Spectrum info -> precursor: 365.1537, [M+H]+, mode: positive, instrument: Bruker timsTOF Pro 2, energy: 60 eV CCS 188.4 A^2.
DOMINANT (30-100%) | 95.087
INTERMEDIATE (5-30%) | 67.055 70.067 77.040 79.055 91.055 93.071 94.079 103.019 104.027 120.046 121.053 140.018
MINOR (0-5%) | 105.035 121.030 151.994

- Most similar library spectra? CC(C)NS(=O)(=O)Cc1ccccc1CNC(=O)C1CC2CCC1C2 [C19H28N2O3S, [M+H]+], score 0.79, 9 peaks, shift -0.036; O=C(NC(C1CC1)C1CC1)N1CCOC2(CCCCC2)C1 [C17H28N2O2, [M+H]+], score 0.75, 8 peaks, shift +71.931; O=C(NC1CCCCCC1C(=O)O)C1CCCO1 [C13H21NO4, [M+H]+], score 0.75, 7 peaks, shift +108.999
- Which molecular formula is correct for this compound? C18H24N2O4S
- Precursor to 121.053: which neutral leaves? C11H18NO3S
- Can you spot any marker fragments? 77.040 = phenyl; 70.067 = pyrrolinium (proline/pyrrolidine immonium)
- SMILES: CN(C)C(=O)CS(=O)(=O)c1ccc(C(=O)N2C3CCC2(C)CC3)cc1
